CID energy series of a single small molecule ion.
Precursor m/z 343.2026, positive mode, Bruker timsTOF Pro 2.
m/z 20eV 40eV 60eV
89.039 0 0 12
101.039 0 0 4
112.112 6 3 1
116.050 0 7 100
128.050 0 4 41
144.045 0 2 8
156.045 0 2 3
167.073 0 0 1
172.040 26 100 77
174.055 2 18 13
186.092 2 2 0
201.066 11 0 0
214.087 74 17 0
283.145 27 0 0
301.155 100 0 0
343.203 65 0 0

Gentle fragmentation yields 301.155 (C17H21N2O3+) as the main ion, while stronger fragmentation makes 116.050 (C8H6N+) the main ion.
Name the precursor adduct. [M+H]+. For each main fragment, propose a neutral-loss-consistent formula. 301.155 C17H21N2O3+, 283.145 C17H19N2O2+, 214.087 C13H12NO2+, 201.066 C11H9N2O2+, 174.055 C10H8NO2+, 172.040 C10H6NO2+, 128.050 C9H6N+, 116.050 C8H6N+. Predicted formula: C20H26N2O3. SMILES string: CCCOc1nc2ccccc2cc1C(=O)N1CCC(O)C(C)(C)C1. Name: 3,3-dimethyl-1-(2-propoxyquinoline-3-carbonyl)piperidin-4-ol.
